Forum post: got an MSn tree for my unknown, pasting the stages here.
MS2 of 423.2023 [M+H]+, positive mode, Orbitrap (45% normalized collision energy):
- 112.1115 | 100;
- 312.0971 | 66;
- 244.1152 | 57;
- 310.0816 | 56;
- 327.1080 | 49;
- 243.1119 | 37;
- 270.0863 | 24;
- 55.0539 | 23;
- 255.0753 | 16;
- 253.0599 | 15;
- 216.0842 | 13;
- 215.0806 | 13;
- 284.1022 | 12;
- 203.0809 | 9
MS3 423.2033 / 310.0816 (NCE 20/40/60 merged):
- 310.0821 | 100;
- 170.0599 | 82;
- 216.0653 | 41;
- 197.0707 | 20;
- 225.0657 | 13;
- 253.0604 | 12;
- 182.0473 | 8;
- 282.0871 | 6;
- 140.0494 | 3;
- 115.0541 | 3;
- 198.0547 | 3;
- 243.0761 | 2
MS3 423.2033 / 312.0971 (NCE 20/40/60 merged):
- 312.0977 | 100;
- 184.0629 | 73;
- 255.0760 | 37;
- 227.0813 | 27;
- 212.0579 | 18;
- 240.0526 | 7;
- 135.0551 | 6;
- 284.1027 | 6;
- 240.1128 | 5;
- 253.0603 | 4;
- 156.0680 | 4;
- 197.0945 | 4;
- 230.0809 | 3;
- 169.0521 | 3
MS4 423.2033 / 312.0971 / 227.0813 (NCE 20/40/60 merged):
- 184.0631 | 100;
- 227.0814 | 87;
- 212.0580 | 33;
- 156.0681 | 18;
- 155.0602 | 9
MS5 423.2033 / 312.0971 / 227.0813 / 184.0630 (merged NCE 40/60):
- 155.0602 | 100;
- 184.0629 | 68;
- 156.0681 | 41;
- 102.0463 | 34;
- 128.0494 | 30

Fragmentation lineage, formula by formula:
C23H27N4O4+, minus C7H15N gives C16H12N3O4+
C23H27N4O4+, minus C7H13N gives C16H14N3O4+
{"formula": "C23H26N4O4", "smiles": "COc1ccc(-n2c(=O)n(C)c(=O)c3cc(C(=O)NC4CCCCCC4)cnc32)cc1", "name": "N-CYCLOHEPTYL-1-(4-METHOXYPHENYL)-3-METHYL-2,4-DIOXO-1H,2H,3H,4H-PYRIDO[2,3-D]PYRIMIDINE-6-CARBOXAMIDE"}
